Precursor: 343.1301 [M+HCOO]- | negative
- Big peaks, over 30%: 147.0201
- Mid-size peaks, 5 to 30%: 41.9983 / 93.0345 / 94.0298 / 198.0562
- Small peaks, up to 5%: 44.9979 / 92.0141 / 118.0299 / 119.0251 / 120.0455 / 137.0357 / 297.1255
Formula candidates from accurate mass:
C17H18N2O3 (+0.5 ppm), C12H21F3N2OS (-2.6 ppm), C13H22F3O2P (+3.2 ppm); 17 CHNOPSFCl formulas within 5 ppm
What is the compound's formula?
C17H18N2O3
Elucidated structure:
CC1(C)CC(NC(=O)c2cc[nH]c(=O)c2)c2ccccc2O1
Instrument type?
Orbitrap ID-X
CE:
NCE 60%
